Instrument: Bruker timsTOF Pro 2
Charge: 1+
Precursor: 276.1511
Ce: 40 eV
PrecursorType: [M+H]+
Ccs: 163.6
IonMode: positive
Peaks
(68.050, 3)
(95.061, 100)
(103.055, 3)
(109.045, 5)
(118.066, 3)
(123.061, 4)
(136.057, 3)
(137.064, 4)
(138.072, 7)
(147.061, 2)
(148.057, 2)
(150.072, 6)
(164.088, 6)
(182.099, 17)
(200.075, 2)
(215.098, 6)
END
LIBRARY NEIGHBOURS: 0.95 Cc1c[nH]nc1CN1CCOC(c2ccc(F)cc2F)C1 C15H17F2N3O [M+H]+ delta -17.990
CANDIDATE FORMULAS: C7H20ClF2N7 (+0.5 ppm), C15H18FN3O (+1.6 ppm), C10H18F5N3 (+6.3 ppm); 12 CHNOPSFCl formulas within 10 ppm
FORMULA: C15H18FN3O
SMILES: Cc1c[nH]nc1CN1CCOC(c2ccccc2F)C1
NAME: 2-(2-fluorophenyl)-4-[(4-methyl-1H-pyrazol-3-yl)methyl]morpholine
